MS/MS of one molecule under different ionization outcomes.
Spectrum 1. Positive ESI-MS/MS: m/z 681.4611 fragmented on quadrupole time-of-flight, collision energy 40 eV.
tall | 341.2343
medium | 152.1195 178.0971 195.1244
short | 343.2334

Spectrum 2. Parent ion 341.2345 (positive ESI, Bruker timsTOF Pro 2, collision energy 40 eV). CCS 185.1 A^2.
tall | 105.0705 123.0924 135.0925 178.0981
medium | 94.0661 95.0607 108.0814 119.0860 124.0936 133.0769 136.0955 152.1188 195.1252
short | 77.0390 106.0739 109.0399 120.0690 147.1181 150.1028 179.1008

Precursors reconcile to 340.2269 from 681.4611 as [2M+H]+; 340.2272 from 341.2345 as [M+H]+.
FORMULA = C20H28N4O
FRAGMENTS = from the [M+H]+ precursor, 178.0981 C9H12N3O+, 152.1188 C8H14N3+, 135.0925 C8H11N2+, 123.0924 C7H11N2+, 95.0607 C5H7N2+
SMILES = Cc1ccc(C(C)(C)CNC(=O)N2CCC(c3cnn(C)c3)C2)cc1
